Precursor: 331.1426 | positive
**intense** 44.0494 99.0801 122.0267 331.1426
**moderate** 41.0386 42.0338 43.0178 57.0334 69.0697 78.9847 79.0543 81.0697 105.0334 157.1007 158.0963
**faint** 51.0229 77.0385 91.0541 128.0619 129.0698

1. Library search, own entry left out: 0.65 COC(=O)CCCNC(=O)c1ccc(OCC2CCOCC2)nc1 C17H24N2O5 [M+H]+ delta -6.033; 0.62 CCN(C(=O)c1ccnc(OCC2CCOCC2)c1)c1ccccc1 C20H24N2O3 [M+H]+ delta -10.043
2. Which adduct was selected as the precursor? [M+H]+
3. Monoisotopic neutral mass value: 330.1362
4. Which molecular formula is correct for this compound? C13H22N4O4S
5. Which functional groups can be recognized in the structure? amide, sulfonamide, pyrazole
6. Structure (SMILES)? CN(CC(=O)Nc1cnn(CC2CCOCC2)c1)S(C)(=O)=O
7. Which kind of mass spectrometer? Orbitrap ID-X, MSn scans merged into one pseudo-MS2
8. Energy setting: merged NCE 20/30/40/60
